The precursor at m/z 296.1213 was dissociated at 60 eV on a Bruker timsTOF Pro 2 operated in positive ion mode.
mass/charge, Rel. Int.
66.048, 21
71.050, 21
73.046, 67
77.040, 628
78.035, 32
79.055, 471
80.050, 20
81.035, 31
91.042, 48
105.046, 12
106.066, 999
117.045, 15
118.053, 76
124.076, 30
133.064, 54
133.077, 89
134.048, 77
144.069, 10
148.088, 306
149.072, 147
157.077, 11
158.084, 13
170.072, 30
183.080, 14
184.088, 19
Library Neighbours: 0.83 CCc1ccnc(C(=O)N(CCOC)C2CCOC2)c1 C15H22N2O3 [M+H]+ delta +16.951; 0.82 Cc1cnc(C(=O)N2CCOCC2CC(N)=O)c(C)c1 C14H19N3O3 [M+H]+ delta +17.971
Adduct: [M+H]+
Formula: C14H15F2N3O2
Smiles: CCc1ccnc(-c2noc(C3CC(OC(F)F)C3)n2)c1
